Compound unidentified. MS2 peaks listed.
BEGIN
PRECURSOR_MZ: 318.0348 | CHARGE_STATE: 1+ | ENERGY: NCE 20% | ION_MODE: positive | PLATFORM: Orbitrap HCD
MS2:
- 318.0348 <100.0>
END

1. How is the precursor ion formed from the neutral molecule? [M+H]+
2. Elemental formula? C13H12BrN5
3. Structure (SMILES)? Brc1cccc(Nc2ncnc3c2ncn3CC)c1
